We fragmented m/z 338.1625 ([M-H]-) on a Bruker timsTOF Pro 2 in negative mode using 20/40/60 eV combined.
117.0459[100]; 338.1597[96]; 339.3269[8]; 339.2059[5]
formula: C18H21N5O2
groups: amide, pyridine, pyrazole
smiles: n1cccc2cc(C(=O)NCC3CCCOC3c3ccnn3C)[nH]c12
